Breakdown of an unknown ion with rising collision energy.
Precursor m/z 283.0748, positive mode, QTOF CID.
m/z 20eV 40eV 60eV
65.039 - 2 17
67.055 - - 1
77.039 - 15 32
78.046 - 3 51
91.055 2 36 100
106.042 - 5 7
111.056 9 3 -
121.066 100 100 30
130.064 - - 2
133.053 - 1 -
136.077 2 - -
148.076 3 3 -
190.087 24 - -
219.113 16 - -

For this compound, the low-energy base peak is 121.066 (C8H9O+) and the high-energy base peak is 91.055 (C7H7+).
Adduct	[M+H]+
Fragments	121.066 C8H9O+; 91.055 C7H7+; 78.046 C6H6+; 77.039 C6H5+; 65.039 C5H5+
Formula	C12H14N2O4S
Smiles	c1ccc(CS(=O)(=O)Nc2cc(C)on2)cc1OC
